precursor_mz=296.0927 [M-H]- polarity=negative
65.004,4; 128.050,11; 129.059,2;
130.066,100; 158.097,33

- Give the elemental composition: C17H15NO4
- Interpreted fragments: 158.097 C11H12N-, 130.066 C9H8N-, 128.050 C9H6N-, 65.004 C4HO-
- In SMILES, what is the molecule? O=C(O)c1coc(C(=O)N2CC3(CCC3)c3ccccc32)c1
- MS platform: Bruker timsTOF Pro 2
- Collision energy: 40 eV
- Collision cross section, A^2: 181.3
